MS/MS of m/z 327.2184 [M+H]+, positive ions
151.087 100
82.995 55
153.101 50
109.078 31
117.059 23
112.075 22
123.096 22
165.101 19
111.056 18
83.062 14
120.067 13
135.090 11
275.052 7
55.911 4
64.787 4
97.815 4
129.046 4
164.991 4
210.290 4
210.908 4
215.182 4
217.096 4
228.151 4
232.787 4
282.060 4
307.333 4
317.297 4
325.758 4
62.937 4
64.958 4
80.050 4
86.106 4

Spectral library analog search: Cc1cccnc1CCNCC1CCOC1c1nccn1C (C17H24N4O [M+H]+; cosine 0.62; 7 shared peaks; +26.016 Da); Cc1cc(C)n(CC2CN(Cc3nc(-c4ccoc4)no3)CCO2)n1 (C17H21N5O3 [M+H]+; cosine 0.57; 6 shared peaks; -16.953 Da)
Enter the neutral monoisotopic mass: 326.2107
Candidate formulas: C19H26N4O (+1.4 ppm), C18H31ClN2O (-4.2 ppm), C12H23FN10 (+6.1 ppm); 21 CHNOPSFCl formulas within 10 ppm
Candidate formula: C19H26N4O
Major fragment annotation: 153.101 C8H13N2O+; 151.087 C8H11N2O+; 109.078 C6H9N2+
Compound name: {[(2R,3S)-2-(1-methyl-1H-imidazol-2-yl)oxolan-3-yl]methyl}({[1-(pyridin-2-yl)cyclobutyl]methyl})amine
Suggested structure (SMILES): Cn1ccnc1C1OCCC1CNCC1(c2ccccn2)CCC1
Instrument: Bruker timsTOF Pro 2
Collision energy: 60 eV
Collision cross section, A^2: 177.9
